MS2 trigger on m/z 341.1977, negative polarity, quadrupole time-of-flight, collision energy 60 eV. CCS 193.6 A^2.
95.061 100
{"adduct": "[M-H]-", "formula": "C19H26N4O2", "fragments": "95.061 C5H7N2-", "rdbe": "9", "groups": "amide, tertiary amine, benzene ring, pyrazole", "name": "N-[(4-benzyl-1,4-oxazepan-2-yl)methyl]-2-(5-methyl-1H-pyrazol-3-yl)acetamide", "smiles": "c1(CC(=O)NCC2CN(Cc3ccccc3)CCCO2)cc(C)[nH]n1"}
